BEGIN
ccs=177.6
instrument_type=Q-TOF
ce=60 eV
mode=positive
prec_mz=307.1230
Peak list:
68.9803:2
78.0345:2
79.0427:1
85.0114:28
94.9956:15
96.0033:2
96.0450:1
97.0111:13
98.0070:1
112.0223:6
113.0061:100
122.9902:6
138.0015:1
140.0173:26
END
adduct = [M+H]+
fragments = 140.0173 C6H6NOS+, 122.9902 C6H3OS+, 113.0061 C5H5OS+, 112.0223 C5H6NS+, 97.0111 C5H5S+, 94.9956 C5H3S+, 85.0114 C4H5S+
formula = C14H18N4O2S
groups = amide, aniline nitrogen, thiophene
smiles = NC(=O)c1csc(CNc2nnc(CC3CCCC3)o2)c1
